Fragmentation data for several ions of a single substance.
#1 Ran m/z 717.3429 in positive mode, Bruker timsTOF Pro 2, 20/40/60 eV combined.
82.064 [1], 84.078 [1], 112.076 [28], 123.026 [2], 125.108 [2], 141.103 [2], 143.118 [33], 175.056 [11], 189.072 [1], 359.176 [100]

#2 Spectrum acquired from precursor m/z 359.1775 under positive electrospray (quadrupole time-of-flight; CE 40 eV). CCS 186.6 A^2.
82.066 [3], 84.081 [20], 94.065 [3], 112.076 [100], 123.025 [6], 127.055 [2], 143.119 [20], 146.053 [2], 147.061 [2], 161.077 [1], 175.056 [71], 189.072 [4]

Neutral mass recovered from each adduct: 358.1678 from 717.3429 as [2M+H]+, 358.1702 from 359.1775 as [M+H]+.
1. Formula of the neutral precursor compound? C20H23FN2O3
2. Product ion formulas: from the [M+H]+ precursor, 189.072 C12H10FO+, 175.056 C11H8FO+, 143.119 C7H15N2O+, 112.076 C6H10NO+, 84.081 C5H10N+
3. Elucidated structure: CNC(=O)C1CCN(C(=O)CCc2ccc(-c3ccccc3F)o2)CC1
